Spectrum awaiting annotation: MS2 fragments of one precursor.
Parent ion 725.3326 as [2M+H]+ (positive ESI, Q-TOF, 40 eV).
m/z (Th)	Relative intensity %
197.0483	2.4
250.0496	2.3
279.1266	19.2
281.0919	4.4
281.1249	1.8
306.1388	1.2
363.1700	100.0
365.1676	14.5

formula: C17H23ClN6O
smiles: O=C(c1ccc(NCc2nnnn2C)cc1Cl)N(C)C1CCCCC1
